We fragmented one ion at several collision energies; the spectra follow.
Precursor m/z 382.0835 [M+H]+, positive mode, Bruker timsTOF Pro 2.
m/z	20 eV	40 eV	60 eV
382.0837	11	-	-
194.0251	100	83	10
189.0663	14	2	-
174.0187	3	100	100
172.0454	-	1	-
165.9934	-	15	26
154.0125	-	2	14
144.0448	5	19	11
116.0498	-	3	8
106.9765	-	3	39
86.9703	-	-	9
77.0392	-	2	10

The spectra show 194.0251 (C7H7F3NS+) as the strongest signal at low energy, with 174.0187 (C7H6F2NS+) taking its place at high energy.
FRAGMENTS	194.0251 C7H7F3NS+, 189.0663 C10H9N2O2+, 174.0187 C7H6F2NS+, 165.9934 C5H3F3NS+, 154.0125 C7H5FNS+, 144.0448 C9H6NO+
FORMULA	C17H14F3N3O2S
SMILES	CCC(NC(=O)c1cc(-c2ccccc2)no1)c1nc(C(F)(F)F)cs1
